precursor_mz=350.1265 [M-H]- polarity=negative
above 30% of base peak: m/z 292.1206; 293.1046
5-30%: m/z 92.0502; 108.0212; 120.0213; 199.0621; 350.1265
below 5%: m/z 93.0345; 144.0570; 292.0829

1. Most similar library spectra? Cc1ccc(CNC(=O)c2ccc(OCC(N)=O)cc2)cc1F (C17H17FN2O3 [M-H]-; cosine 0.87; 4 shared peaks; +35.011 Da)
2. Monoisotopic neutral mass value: 351.1331
3. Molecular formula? C18H17N5O3
4. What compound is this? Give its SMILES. NC(=O)COc1ccc(C(=O)NCc2ccnc(-n3ccnc3)c2)cc1
5. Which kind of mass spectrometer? Orbitrap ID-X
6. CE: NCE 30
